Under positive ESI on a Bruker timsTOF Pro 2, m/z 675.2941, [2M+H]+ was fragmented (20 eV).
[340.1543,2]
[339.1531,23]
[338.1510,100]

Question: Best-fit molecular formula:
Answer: C19H19N3O3
Question: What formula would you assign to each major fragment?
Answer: 338.1510 C19H20N3O3+
